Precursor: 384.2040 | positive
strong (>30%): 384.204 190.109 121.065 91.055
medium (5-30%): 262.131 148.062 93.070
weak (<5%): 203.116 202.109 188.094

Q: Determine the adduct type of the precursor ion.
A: [M+H]+
Q: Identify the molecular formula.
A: C20H25N5O3
Q: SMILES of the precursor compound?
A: COc1ccccc1COCC(O)Cn1cnc2c(N3CCCC3)ncnc21
Q: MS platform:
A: Bruker timsTOF Pro 2
Q: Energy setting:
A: 20/40/60 eV combined
Q: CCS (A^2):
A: 180.0
